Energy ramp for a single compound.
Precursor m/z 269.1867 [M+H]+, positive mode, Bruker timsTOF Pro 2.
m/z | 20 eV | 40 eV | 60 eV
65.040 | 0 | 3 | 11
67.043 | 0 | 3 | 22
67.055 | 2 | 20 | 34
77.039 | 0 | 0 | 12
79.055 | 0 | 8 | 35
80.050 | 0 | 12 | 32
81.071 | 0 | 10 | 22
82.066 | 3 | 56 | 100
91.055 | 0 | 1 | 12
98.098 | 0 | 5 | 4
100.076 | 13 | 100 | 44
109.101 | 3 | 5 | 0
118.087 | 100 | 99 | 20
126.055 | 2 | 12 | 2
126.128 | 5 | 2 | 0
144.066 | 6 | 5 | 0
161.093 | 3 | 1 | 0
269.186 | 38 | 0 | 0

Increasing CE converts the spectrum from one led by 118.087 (C5H12NO2+) to one led by 82.066 (C5H8N+).
{"fragments": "126.055 C6H8NO2+; 118.087 C5H12NO2+; 100.076 C5H10NO+; 91.055 C7H7+; 82.066 C5H8N+; 81.071 C6H9+; 80.050 C5H6N+; 79.055 C6H7+", "formula": "C14H24N2O3", "smiles": "O=C(NC(C1CCC1)C1CC1)N1CC(O)CC1CO"}
